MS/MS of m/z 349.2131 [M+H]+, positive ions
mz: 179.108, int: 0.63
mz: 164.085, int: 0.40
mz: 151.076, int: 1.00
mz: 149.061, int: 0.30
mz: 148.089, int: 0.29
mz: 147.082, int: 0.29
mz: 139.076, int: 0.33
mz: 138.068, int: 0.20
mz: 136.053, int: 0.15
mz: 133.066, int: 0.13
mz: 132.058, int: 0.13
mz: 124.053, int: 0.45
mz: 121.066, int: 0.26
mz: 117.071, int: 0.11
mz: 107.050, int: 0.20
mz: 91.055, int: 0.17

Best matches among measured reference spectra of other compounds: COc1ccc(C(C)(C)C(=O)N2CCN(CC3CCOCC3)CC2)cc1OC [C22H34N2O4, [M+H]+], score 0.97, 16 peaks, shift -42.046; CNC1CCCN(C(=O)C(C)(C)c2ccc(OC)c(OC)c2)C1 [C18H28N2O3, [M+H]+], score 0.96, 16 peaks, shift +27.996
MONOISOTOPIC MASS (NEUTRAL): 348.2049
Possible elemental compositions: C20H24N6 (-1.2 ppm), C19H28N2O4 (+2.6 ppm), C17H30F2N2OS (+3.3 ppm), C17H25FN6O (-4.5 ppm), C9H27ClF2N10 (-5.3 ppm); 31 CHNOPSFCl formulas within 10 ppm
Chemical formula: C19H28N2O4
Ion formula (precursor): C19H29N2O4+
Structure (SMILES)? COc1ccc(C(C)(C)C(=O)NC2CCC(=O)NC2(C)C)cc1OC
MS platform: Bruker timsTOF Pro 2
Collision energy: 60 eV
Collision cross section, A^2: 178.3
